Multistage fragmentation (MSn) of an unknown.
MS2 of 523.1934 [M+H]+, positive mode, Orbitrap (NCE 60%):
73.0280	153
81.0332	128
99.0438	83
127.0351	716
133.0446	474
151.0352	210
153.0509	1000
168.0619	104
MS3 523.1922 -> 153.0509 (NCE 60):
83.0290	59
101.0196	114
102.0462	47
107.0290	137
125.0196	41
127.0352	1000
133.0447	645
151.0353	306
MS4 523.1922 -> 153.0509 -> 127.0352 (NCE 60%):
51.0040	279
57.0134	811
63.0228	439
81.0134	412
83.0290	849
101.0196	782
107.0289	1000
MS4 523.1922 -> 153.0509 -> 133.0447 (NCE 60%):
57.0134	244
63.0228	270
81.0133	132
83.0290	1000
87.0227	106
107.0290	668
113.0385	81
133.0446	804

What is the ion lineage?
C23H29F2N6O4S+ -(C14H22N6O4S)-> C9H7F2+ -(C2H2)-> C7H5F2+
C23H29F2N6O4S+ -(C14H22N6O4S)-> C9H7F2+ -(FH)-> C9H6F+
- What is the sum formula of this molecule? C23H28F2N6O4S
- Elucidated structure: CCCSc1nc(NC2CC2c2ccc(F)c(F)c2)c2nnn(C3CC(OCCO)C(O)C3O)c2n1
- What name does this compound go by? Ticagrelor
